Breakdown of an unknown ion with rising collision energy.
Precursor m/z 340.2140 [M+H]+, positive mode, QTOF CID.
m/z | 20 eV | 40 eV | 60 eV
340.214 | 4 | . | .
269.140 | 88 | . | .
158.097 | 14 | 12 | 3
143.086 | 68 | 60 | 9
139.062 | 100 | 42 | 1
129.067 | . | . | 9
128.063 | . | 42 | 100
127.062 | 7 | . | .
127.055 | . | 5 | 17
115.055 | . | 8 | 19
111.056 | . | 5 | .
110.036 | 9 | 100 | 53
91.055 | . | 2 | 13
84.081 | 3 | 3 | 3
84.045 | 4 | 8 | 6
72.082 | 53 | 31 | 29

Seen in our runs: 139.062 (C5H7N4O+) tops the low-energy scan, 128.063 (C10H8+) tops the high-energy scan.
1. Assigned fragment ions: 269.140 C15H17N4O+, 158.097 C11H12N+, 143.086 C11H11+, 139.062 C5H7N4O+, 128.063 C10H8+, 127.055 C10H7+, 115.055 C9H7+, 110.036 C4H4N3O+
2. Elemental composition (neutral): C19H25N5O
3. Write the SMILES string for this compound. Cn1cc(C(=O)N2CCC(c3ccccc3)(N3CCCC3)CC2)nn1
